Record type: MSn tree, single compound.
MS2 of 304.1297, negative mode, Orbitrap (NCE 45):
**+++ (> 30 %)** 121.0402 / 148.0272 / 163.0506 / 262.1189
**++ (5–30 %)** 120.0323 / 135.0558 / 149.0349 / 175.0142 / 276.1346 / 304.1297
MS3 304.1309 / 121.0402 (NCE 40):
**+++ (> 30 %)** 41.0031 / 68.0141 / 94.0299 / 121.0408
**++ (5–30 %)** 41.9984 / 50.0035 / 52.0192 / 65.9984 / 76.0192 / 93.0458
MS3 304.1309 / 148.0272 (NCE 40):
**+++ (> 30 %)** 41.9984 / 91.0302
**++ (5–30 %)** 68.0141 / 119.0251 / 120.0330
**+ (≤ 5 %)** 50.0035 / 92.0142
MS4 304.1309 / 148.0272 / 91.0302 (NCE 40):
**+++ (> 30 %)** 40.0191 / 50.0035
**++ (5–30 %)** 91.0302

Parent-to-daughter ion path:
C15H18N3O4-, minus C9H13NO3 gives C6H5N2O-
C15H18N3O4-, minus C8H14NO2 gives C7H4N2O2-, minus C2HO2 gives C5H3N2-
Which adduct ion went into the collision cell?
[M-H]-
Candidate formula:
C15H19N3O4
Give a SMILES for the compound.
N1C(=O)COc2cc(NC(=O)C(N)C3CCOCC3)ccc21
